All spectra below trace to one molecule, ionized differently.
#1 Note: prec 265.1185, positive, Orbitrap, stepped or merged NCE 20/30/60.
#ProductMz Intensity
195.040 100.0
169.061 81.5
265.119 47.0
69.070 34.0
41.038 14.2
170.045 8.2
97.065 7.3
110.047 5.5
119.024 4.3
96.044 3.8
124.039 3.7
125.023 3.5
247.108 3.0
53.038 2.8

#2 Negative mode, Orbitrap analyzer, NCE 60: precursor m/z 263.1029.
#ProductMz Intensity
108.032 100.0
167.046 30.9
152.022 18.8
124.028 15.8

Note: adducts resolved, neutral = 264.1112 from 265.1185 as [M+H]+, 264.1102 from 263.1029 as [M-H]-.
Q: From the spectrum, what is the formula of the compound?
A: C13H16N2O4
Q: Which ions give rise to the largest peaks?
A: from the [M-H]- precursor, 167.046 C7H7N2O3-, 152.022 C6H4N2O3-, 124.028 C5H4N2O2-, 108.032 C5H4N2O-
Q: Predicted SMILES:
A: O=C(OC)c1cnc(NC(=O)C(C)C2CC2)c(O)c1
